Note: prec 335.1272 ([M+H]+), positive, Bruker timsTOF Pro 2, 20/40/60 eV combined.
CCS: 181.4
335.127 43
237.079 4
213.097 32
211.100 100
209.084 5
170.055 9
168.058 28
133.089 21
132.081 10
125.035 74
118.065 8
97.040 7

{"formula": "C16H19ClN4O2", "fragments": "211.100 C11H16ClN2+, 168.058 C9H11ClN+, 125.035 C5H5N2O2+", "smiles": "Cc1c(Cl)cccc1N1CCN(C(=O)c2c[nH]c(=O)n2C)CC1"}
